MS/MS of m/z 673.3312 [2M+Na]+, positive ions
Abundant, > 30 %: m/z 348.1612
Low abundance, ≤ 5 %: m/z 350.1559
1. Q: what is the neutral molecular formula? C17H27NO3S
2. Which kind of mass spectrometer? Bruker timsTOF Pro 2
3. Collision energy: 20/40/60 eV combined
4. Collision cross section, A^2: 236.1
